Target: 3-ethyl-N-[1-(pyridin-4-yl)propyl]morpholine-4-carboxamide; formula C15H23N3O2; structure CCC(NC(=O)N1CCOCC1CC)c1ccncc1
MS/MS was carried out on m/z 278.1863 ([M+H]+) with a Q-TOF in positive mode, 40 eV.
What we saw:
163.087 (100, C9H11N2O+), 134.048 (59, C7H6N2O+), 106.053 (22, C6H6N2+), 79.042 (13, C5H5N+), 135.092 (6, C8H11N2+), 70.029 (4, C3H4NO+), 116.107 (3, C6H14NO+), 120.081 (2, C8H10N+)
CCS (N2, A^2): 171.5
